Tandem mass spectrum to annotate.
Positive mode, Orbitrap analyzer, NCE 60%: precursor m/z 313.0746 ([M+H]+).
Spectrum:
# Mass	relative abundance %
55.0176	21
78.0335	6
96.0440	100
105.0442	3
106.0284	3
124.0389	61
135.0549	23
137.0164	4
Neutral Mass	312.0681
Precursor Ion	C15H13N4O2S+
Fragments	137.0164 C6H5N2S+, 135.0549 C7H7N2O+, 78.0335 C5H4N+, 55.0176 C3H3O+
Formula	C15H12N4O2S
Rdbe	12
Groups	amide; pyridine; thiophene
Smiles	O=C(c1cccnc1)N1CC(c2nc(-c3ccsc3)no2)C1
